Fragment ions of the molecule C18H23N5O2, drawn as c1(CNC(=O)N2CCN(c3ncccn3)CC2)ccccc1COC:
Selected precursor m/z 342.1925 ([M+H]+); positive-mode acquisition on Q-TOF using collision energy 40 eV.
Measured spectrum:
m/z (Th)	RA
105.070	35
118.066	9
122.072	100
146.061	53
148.088	59
149.083	92
165.114	22
191.094	66
Collision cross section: 182.5
